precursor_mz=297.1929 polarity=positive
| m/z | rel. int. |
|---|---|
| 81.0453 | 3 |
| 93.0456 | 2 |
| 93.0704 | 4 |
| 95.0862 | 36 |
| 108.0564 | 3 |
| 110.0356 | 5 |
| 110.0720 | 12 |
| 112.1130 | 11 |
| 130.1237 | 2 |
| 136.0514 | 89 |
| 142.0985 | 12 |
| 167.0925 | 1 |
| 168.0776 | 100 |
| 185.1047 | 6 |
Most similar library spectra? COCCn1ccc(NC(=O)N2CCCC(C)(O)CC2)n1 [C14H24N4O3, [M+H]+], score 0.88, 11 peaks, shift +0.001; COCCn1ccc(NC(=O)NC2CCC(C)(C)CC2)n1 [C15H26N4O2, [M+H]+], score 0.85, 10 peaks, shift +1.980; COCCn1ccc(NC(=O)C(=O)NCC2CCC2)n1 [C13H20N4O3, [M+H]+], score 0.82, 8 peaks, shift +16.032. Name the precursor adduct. [M+H]+. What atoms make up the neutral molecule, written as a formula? C14H24N4O3. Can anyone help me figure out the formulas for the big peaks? 168.0776 C7H10N3O2+, 136.0514 C6H6N3O+, 95.0862 C7H11+. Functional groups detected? alcohol, methoxy, urea, pyrazole. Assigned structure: COCCn1ccc(NC(=O)NCC2CCCCC2O)n1. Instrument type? Bruker timsTOF Pro 2. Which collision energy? 40 eV. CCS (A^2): 172.2.
